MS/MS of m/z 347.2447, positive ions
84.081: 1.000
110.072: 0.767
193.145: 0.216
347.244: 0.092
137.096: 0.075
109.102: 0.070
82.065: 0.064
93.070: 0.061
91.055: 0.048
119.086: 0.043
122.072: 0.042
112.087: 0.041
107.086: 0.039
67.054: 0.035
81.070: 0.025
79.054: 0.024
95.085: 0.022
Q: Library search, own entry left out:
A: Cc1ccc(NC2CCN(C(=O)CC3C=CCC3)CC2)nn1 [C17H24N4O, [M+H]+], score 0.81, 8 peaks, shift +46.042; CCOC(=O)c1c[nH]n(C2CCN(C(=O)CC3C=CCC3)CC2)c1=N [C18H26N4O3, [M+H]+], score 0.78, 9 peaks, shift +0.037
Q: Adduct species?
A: [M+H]+
Q: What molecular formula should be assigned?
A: C19H30N4O2
Q: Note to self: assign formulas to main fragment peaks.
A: 193.145 C10H17N4+, 137.096 C9H13O+, 110.072 C5H8N3+, 109.102 C8H13+, 84.081 C5H10N+
Q: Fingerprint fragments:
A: 84.081 = tetrahydropyridinium (piperidine type)
Q: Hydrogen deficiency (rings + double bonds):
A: 7
Q: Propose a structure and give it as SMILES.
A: CN(c1cccnn1)C1CCN(C(=O)CCCC2CCOCC2)CC1
Q: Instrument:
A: Bruker timsTOF Pro 2
Q: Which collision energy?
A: 40 eV
Q: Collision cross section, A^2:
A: 180.2
